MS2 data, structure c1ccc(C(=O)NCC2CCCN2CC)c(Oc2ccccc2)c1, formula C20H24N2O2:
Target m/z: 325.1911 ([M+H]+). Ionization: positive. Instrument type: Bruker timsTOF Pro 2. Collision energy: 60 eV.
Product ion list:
```
[77.039, 40]
[84.082, 78]
[98.097, 29]
[112.113, 86]
[115.055, 207]
[121.029, 43]
[141.071, 315]
[168.058, 71]
[169.065, 55]
[197.060, 999]
```
